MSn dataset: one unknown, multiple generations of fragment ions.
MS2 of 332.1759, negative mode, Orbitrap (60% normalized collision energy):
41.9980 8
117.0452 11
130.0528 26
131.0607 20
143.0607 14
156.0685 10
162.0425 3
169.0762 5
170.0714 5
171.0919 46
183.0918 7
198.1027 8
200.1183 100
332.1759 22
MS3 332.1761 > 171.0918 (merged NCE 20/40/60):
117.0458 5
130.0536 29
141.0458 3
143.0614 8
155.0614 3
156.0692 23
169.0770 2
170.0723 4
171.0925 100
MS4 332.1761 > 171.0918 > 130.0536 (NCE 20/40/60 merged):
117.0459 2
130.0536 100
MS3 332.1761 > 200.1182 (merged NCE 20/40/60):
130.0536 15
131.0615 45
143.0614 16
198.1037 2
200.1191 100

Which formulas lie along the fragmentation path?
C21H22N3O- -(C10H11NO)-> C11H11N2- -(C3H5)-> C8H6N2-
C21H22N3O- -(C9H8O)-> C12H14N3-
- By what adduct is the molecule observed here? [M-H]-
- Which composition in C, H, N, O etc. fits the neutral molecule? C21H23N3O
- Enter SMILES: Cc1ccc(C(=O)N2CCCC(c3nc4ccccc4[nH]3)C2)cc1C
